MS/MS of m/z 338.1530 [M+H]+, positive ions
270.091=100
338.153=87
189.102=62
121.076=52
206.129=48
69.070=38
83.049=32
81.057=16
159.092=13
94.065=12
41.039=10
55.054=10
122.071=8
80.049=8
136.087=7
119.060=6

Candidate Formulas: C16H23N3O3S (-0.9 ppm), C19H19F4N (+1.1 ppm), C14H17F2N7O (-1.6 ppm), C11H23F4N3O2S (+3.0 ppm); 24 CHNOPSFCl formulas within 5 ppm
Formula: C16H23N3O3S
Precursor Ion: C16H24N3O3S+
Fragments: 270.091 C11H16N3O3S+, 189.102 C11H13N2O+, 159.092 C10H11N2+, 121.076 C7H9N2+, 94.065 C6H8N+, 83.049 C5H7O+, 81.057 C5H7N+, 69.070 C5H9+
Smiles: CC1CC(NS(=O)(=O)c2cccc(N3CC4COCC4C3)n2)C1
Instrument: Orbitrap ID-X, MSn scans merged into one pseudo-MS2
Collision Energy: stepped or merged NCE 20/30/40/60
